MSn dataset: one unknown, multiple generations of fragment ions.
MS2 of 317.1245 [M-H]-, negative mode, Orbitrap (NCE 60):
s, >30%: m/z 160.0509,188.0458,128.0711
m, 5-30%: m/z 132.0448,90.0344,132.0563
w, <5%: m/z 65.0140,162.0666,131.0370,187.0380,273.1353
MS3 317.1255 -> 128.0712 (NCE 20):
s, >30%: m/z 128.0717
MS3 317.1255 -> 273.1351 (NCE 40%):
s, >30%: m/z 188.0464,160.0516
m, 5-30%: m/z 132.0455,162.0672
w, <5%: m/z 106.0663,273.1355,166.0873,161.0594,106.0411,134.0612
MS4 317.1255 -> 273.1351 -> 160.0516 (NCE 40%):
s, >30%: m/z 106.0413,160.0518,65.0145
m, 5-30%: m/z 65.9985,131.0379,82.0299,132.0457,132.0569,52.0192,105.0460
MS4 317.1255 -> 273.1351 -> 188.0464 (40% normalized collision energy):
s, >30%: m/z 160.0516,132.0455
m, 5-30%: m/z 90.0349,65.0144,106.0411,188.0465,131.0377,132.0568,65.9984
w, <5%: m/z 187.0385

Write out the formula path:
C15H17N4O4- -(C9H7N3O2)-> C6H10NO2-
C15H17N4O4- -(CO2)-> C14H17N4O2- -(C6H11NO)-> C8H6N3O-
C15H17N4O4- -(CO2)-> C14H17N4O2- -(C5H11N)-> C9H6N3O2-
Molecular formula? C15H18N4O4
Propose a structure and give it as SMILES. Cc1nc2cc[nH]n2c(=O)c1CC(=O)N1CCCC(C(=O)O)C1
